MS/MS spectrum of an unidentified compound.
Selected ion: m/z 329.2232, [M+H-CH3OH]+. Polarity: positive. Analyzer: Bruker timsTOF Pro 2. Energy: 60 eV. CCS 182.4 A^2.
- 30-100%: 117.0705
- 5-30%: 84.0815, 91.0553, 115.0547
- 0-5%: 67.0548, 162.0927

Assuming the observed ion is [M+H-CH3OH]+, M is 329.2232 + 31.0189 = 360.2421 Da.
Mass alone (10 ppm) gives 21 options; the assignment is C21H32N2O3, error +2.3 ppm, RDBE 7.
Observed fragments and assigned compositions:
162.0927 C10H12NO+, loss of C10H17NO
117.0705 C9H9+, loss of C11H20N2O2
115.0547 C9H7+, loss of C11H22N2O2
91.0553 C7H7+, loss of C13H22N2O2
84.0815 C5H10N+, loss of C15H19NO2
Fragment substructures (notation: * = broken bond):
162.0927 *NC(C)(C)c1ccccc1OC
117.0705 *c1ccccc1C(*)(C)C
115.0547 *c1ccccc1C(*)(C)C
These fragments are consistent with N-[2-(2-methoxyphenyl)propan-2-yl]-2-[1-(morpholin-4-yl)cyclopentyl]acetamide, C21H32N2O3 (COc1ccccc1C(C)(C)NC(=O)CC1(N2CCOCC2)CCCC1).
